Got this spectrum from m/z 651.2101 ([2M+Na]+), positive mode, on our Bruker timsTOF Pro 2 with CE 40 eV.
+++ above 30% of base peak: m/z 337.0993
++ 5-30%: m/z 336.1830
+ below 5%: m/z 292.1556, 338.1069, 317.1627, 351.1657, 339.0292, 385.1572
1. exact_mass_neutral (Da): 314.1100
2. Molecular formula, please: C14H19FN2O3S
3. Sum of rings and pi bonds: 6
